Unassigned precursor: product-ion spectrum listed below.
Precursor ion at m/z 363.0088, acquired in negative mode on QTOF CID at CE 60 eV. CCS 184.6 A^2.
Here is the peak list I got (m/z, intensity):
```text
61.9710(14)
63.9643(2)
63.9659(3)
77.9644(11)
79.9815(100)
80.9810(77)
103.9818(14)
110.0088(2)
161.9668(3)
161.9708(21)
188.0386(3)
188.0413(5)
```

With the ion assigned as [M-H]-, the free molecule has mass 363.0088 + 1.0073 = 364.0161.
Entry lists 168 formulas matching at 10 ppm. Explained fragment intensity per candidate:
C13H11F3N2O3S2 -0.7 ppm, 99%
C12H14Cl2N4O3S -0.8 ppm, 99%
C9H17ClN2O7S2 -1.4 ppm, 99%
Both C13H11F3N2O3S2 and C12H14Cl2N4O3S annotate the same product ions, yet the formula is C13H11F3N2O3S2 (-0.7 ppm, RDBE 8).
Breaking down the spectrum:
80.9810 C4HS-, loss of C9H9F3N2O3S
79.9815 H2NO2S-, loss of C13H8F3NOS
77.9644 NO2S-, loss of C13H10F3NOS
61.9710 NOS-, loss of C13H10F3NO2S
Result: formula C13H11F3N2O3S2, SMILES NS(=O)(=O)c1ccc(CNC(=O)c2cccc(C(F)(F)F)c2)s1
